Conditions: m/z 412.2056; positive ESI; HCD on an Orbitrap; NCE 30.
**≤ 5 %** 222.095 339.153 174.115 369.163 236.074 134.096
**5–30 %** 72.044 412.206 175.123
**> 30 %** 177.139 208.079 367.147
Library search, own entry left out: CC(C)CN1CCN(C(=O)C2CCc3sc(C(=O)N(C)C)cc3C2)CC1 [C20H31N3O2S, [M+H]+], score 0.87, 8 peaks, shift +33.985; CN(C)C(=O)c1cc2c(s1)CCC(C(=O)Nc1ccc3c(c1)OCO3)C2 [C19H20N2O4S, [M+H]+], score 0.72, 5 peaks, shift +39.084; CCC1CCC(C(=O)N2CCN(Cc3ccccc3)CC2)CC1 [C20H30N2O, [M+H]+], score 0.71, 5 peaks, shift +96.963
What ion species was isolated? [M+H]+
Write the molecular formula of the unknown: C23H29N3O2S
Write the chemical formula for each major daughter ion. 367.147 C21H23N2O2S+; 208.079 C11H14NOS+; 177.139 C11H17N2+
Characteristic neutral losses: C2H7N (dimethylamine or ethylamine) to 367.147
Detected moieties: amide, aniline nitrogen, benzene ring, piperazine, thiophene
What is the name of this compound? N,N-DIMETHYL-5-[4-(3-METHYLPHENYL)PIPERAZINE-1-CARBONYL]-4,5,6,7-TETRAHYDRO-1-BENZOTHIOPHENE-2-CARBOXAMIDE
What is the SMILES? Cc1cccc(N2CCN(C(=O)C3CCc4sc(C(=O)N(C)C)cc4C3)CC2)c1
